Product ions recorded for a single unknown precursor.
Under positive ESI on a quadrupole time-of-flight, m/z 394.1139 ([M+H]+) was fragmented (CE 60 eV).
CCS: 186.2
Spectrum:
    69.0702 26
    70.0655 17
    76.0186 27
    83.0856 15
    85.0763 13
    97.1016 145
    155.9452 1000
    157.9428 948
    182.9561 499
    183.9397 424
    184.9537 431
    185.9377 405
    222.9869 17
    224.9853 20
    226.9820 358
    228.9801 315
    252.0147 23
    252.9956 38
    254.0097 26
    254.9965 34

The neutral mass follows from [M+H]+ as 394.1139 - 1.0073 = 393.1066 Da.
The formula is C18H24BrN3O2 (+3.6 ppm, RDBE 8).
Explaining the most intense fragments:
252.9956 C10H10BrN2O+, loss of C8H15NO
226.9820 C8H8BrN2O+, loss of C10H17NO
183.9397 C6H3BrNO+, loss of C12H22N2O
182.9561 C6H4BrN2+, loss of C12H21NO2
155.9452 C5H3BrN+, loss of C13H22N2O2
97.1016 C7H13+, loss of C11H12BrN3O2
Which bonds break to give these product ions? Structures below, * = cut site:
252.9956 *CCN(CC*)C(=O)c1ccc(Br)cn1
183.9397 *C(=O)c1ccc(Br)cn1
155.9452 *c1ccc(Br)cn1
97.1016 *CC1CCCCC1
Solution: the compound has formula C18H24BrN3O2 and SMILES O=C(CC1CCCCC1)N1CCN(C(=O)c2ccc(Br)cn2)CC1.
